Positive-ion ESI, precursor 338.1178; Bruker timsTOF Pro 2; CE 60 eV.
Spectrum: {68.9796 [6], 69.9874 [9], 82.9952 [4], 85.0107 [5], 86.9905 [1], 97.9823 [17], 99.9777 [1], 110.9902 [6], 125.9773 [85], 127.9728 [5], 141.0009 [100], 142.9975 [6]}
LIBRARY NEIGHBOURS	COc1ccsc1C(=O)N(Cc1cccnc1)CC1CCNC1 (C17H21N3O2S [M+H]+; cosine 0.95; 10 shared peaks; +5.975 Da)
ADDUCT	[M+H]+
FORMULA	C15H19N3O4S
SMILES	C1CN(C(=O)c2sccc2OC)C(c2nnc(C(C)C)o2)CO1
